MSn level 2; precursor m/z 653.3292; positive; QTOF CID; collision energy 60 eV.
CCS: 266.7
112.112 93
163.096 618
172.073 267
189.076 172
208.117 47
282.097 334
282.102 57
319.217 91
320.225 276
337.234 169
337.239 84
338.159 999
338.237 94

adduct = [2M+Na]+
neutral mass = 315.1695
formula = C16H21N5O2
rdbe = 9
smiles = C(C)(C)(C)n1cnc(NC(=O)NC2c3ccccc3CC2O)n1
name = 3-(1-tert-butyl-1H-1,2,4-triazol-3-yl)-1-[(1S,2R)-2-hydroxy-2,3-dihydro-1H-inden-1-yl]urea
